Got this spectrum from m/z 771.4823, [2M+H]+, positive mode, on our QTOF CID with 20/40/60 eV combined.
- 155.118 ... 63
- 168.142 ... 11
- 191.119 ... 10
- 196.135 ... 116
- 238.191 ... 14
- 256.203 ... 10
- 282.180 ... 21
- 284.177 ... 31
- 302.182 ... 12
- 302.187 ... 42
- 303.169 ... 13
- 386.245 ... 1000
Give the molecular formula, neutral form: C22H31N3O3
Structure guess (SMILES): N1(C(=O)C(C)(C)C)CCCC(C(=O)N2CCNC(=O)CC2c2ccccc2)C1
